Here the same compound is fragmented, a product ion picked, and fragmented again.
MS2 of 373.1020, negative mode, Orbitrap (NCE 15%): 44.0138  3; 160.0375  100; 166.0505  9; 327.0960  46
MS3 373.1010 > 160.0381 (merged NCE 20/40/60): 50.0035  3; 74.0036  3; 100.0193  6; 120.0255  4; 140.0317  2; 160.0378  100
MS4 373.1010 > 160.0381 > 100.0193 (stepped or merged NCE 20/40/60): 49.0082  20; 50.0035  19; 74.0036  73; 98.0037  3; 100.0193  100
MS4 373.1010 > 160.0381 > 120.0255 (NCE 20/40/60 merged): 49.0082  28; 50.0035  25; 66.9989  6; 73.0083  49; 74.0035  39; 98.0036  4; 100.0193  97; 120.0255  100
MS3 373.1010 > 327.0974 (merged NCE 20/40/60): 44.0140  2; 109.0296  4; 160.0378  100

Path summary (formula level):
C16H16F3N2O5- -(C9H11NO5)-> C7H5F3N- -(F3H3)-> C7H2N-
C16H16F3N2O5- -(C9H11NO5)-> C7H5F3N- -(F2H2)-> C7H3FN-
C16H16F3N2O5- -(CH2O2)-> C15H14F3N2O3-
Adduct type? [M+HCOO]-
Assigned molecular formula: C15H15F3N2O3
Tentative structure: O=C(NCCC(O)c1ccco1)Nc1ccc(C(F)(F)F)cc1
